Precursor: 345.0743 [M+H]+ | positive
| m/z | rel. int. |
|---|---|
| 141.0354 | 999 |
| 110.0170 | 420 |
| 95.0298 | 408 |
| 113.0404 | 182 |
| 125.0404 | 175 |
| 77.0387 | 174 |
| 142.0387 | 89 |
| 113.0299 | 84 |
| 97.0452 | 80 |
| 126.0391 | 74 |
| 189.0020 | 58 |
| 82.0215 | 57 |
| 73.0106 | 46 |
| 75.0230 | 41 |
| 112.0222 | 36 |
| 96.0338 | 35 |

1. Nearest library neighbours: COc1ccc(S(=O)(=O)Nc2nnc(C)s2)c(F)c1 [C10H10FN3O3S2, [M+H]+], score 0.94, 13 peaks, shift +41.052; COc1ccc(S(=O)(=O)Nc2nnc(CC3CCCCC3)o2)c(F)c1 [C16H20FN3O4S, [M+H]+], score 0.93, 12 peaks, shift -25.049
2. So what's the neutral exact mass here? 344.0665
3. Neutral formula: C14H17FN2O3S2
4. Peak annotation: 113.0404 C6H6FO+, 110.0170 C6H3FO+, 95.0298 C6H4F+
5. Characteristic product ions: 77.0387 = phenyl
6. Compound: 2-fluoro-4-methoxy-N-methyl-N-[2-(5-methyl-1,3-thiazol-2-yl)ethyl]benzene-1-sulfonamide
7. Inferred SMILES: COc1ccc(S(=O)(=O)N(C)CCc2ncc(C)s2)c(F)c1
8. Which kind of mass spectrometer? Bruker timsTOF Pro 2
9. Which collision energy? 60 eV
10. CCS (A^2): 172.6
